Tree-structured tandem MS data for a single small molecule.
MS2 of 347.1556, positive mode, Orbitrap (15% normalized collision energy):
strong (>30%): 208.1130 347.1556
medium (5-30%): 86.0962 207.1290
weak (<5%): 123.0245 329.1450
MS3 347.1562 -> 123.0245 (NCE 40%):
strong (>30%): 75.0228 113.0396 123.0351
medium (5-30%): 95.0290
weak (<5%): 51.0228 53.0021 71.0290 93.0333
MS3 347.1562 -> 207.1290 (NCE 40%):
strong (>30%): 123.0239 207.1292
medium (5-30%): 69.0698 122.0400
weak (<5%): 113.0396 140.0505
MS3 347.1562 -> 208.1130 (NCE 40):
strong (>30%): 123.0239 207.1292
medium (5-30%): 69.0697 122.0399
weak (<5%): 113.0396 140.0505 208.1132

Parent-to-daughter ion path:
C19H21F2N2O2+ -(C12H17FN2O)-> C7H4FO+
C19H21F2N2O2+ -(C7H5FO2)-> C12H16FN2+
C19H21F2N2O2+ -(C7H6FNO)-> C12H15FNO+
ADDUCT: [M+H]+
FORMULA: C19H20F2N2O2
SMILES: CC(C)(CNC(=O)c1cccc(F)c1)CNC(=O)c1cccc(F)c1
